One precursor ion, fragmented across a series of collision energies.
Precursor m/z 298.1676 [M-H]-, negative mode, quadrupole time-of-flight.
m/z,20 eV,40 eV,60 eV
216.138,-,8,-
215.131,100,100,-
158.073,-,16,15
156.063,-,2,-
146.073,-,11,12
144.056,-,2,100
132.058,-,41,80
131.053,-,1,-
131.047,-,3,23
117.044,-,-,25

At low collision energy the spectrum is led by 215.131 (C12H15N4-); at high energy, 144.056 (C8H6N3-) takes over.
1. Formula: C16H21N5O
2. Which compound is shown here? 4-(1H-1,3-benzodiazol-2-yl)-N-cyclopropyl-1,4-diazepane-1-carboxamide
3. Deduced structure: O=C(NC1CC1)N1CCCN(c2nc3ccccc3[nH]2)CC1
